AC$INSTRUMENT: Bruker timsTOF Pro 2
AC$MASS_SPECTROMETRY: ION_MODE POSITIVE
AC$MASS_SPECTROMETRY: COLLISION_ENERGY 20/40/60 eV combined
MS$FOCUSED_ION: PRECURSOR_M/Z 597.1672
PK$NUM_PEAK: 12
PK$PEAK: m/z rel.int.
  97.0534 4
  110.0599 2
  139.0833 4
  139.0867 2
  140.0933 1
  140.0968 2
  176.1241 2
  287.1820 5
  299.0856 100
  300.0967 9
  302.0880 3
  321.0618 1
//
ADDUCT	[2M+H]+
FORMULA	C13H15FN2O3S
GROUPS	lactam, sulfonamide, benzene ring, piperazine, aryl fluoride
SMILES	O=C1CCC2CN(S(=O)(=O)c3ccccc3F)CCN12
